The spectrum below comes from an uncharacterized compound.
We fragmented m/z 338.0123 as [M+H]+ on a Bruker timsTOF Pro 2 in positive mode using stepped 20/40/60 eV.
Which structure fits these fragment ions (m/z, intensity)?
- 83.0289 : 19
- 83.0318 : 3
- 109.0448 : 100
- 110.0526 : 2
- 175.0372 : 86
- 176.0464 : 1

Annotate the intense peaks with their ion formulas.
175.0372 C8H6F3O+
Can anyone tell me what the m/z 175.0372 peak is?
C8H6F3O+
Empirical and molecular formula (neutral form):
C12H10F3NO3S2
Degree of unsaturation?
7
Detected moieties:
sulfonamide, benzene ring, thiophene, trifluoromethyl
Translate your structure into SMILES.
O=S(=O)(NCc1ccccc1OC(F)(F)F)c1ccsc1
Name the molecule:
N-{[2-(trifluoromethoxy)phenyl]methyl}thiophene-3-sulfonamide
